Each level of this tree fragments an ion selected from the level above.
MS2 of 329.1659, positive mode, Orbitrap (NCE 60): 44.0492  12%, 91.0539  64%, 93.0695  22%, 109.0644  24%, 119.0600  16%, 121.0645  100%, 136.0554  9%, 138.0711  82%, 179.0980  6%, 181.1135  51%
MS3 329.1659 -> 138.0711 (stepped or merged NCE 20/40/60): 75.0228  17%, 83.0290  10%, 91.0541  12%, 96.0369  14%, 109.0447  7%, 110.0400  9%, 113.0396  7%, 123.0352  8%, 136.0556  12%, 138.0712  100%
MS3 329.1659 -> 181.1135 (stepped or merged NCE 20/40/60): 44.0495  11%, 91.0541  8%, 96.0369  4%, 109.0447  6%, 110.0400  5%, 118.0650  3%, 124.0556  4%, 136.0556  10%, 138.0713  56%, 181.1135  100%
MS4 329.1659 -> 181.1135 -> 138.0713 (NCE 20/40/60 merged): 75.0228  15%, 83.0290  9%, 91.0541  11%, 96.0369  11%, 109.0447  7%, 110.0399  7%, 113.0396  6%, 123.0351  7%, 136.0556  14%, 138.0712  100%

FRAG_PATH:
C19H22FN2O2+ -(C11H13NO2)-> C8H9FN+
C19H22FN2O2+ -(C9H8O2)-> C10H14FN2+ -(C2H5N)-> C8H9FN+
{"adduct": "[M+H]+", "formula": "C19H21FN2O2", "smiles": "COc1ccccc1CC(=O)N1CCN(c2ccc(F)cc2)CC1"}
